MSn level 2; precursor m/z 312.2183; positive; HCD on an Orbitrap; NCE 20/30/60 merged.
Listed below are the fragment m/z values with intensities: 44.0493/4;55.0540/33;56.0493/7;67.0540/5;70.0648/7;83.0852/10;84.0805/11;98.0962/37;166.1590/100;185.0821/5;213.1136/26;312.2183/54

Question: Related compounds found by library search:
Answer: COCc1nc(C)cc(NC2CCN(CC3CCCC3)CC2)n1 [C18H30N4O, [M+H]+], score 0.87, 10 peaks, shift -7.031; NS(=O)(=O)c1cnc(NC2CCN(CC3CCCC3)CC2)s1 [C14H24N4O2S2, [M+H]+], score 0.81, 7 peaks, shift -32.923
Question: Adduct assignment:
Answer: [M+H]+
Question: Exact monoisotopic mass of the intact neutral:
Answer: 311.2110
Question: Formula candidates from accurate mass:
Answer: C18H25N5 (+0.1 ppm), C14H30FNO5 (+0.7 ppm), C10H29N7O2S (+2.2 ppm), C15H26FN5O (-3.6 ppm), C17H29NO4 (+4.4 ppm)
Question: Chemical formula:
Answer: C18H25N5
Question: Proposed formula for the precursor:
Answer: C18H26N5+
Question: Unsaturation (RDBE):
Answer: 9
Question: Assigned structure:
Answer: C1CC(Nc2ncnc3cnccc23)CCN1CC1CCCC1
